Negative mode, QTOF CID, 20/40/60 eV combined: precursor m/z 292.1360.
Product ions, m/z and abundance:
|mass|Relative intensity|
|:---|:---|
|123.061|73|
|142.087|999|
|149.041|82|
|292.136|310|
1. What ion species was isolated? [M-H]-
2. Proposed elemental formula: C16H20FNO3
3. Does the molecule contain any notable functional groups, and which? carboxylic acid, amide, benzene ring, piperidine, aryl fluoride
4. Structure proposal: Cc1ccc(F)c(CC(=O)N2CCC(CC(=O)O)CC2)c1
5. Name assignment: 2-{1-[2-(2-fluoro-5-methylphenyl)acetyl]piperidin-4-yl}acetic acid
